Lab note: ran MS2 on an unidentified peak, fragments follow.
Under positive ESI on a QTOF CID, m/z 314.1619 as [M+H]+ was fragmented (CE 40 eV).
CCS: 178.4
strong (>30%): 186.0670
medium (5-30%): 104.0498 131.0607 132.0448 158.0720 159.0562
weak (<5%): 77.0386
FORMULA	C16H19N5O2
GROUPS	amide, secondary amine, benzene ring, morpholine, pyrrolidine
SMILES	Cc1cc(-n2cncn2)ccc1C(=O)N1CCOC2CNCC21
NAME	1-{4-[(4aR,7aS)-octahydropyrrolo[3,4-b][1,4]oxazine-4-carbonyl]-3-methylphenyl}-1H-1,2,4-triazole
